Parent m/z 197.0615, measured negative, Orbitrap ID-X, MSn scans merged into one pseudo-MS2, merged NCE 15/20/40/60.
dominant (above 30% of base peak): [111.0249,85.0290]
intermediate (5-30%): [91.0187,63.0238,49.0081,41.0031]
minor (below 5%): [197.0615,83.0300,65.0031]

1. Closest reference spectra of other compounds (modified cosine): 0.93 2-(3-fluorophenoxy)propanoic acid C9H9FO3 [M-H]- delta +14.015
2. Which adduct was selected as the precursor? [M-H]-
3. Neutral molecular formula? C10H11FO3
4. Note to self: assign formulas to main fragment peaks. 111.0249 C6H4FO-; 91.0187 C6H3O-; 85.0290 C4H5O2-; 63.0238 C5H3-; 41.0031 C2HO-
5. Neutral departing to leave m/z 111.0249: C4H6O2
6. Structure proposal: CC(C)(Oc1ccc(F)cc1)C(=O)O
